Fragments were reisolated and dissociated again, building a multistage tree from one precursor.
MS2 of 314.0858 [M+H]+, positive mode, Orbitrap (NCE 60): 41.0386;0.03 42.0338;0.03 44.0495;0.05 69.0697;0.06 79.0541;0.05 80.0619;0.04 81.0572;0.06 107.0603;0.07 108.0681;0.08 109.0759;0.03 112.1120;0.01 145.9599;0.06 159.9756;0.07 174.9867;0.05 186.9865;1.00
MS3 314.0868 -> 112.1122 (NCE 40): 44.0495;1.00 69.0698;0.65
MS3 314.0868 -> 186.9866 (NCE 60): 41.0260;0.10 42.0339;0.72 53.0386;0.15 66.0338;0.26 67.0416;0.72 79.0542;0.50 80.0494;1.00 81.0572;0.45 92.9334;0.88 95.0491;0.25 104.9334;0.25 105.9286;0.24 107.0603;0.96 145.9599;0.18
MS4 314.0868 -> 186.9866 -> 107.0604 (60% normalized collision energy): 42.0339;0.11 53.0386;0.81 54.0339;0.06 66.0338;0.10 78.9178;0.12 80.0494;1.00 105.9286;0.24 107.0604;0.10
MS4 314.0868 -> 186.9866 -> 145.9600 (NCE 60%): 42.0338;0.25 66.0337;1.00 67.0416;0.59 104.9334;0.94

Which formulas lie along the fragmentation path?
C13H21BrN3O+ -(C6H7BrN2O)-> C7H14N+
C13H21BrN3O+ -(C7H13NO)-> C6H8BrN2+ -(BrH)-> C6H7N2+
C13H21BrN3O+ -(C7H13NO)-> C6H8BrN2+ -(C2H3N)-> C4H5BrN+
{"formula": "C13H20BrN3O", "smiles": "Cc1nn(CC(=O)N(C)C2CCCC2)c(C)c1Br"}
